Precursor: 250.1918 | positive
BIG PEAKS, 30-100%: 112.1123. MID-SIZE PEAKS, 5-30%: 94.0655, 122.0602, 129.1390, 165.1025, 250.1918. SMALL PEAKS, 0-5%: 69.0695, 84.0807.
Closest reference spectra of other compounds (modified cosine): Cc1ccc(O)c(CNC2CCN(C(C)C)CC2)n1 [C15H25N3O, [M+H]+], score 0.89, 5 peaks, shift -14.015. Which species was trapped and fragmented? [M+H]+. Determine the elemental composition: C14H23N3O. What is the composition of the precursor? C14H24N3O+. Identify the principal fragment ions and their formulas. 165.1025 C9H13N2O+, 129.1390 C7H17N2+, 122.0602 C7H8NO+, 112.1123 C7H14N+, 94.0655 C6H8N+. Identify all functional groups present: secondary amine; tertiary amine; pyridine; piperidine. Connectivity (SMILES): c1(CNCCN2CCCCC2)nc(C)ccc1O. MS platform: Bruker timsTOF Pro 2. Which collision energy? stepped 20/40/60 eV. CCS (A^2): 156.8.
